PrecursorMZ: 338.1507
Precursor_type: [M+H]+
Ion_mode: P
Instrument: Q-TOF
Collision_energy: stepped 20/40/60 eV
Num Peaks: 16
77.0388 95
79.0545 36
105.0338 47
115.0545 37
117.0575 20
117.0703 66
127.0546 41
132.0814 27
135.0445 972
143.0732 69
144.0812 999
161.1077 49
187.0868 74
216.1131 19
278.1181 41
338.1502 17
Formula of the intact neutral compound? C19H19N3O3
Which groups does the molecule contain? urea; benzene ring; indole
Give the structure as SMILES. O=C(NCCc1c[nH]c2ccccc12)NCc1ccc2c(c1)OCO2
